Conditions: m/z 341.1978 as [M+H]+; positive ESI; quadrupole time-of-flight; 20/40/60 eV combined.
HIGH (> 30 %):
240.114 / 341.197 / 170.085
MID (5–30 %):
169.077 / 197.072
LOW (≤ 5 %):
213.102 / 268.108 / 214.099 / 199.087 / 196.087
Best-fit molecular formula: C19H24N4O2. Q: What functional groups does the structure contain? amide; aniline nitrogen; benzene ring; pyridine. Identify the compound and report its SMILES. CCC(C)NC(=O)C(C)NC(=O)c1ccc(Nc2ccncc2)cc1. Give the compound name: N-(butan-2-yl)-2-({4-[(pyridin-4-yl)amino]phenyl}formamido)propanamide.
